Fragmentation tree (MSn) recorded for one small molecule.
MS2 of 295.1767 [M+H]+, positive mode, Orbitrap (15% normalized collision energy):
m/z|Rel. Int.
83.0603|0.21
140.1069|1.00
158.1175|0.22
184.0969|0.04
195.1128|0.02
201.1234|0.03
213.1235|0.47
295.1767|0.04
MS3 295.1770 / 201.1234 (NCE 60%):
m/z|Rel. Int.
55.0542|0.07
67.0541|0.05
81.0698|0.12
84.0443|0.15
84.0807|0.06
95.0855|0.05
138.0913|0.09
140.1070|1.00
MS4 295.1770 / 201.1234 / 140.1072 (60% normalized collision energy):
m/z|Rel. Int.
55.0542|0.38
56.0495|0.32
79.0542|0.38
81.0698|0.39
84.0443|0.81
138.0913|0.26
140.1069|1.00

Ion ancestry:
C14H23N4O3+, minus C5H6N2 gives C9H17N2O3+, minus CH3NO2 gives C8H14NO+
formula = C14H22N4O3
smiles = O=C(O)CCC1CCCCN1C(=O)NCc1cn[nH]c1C
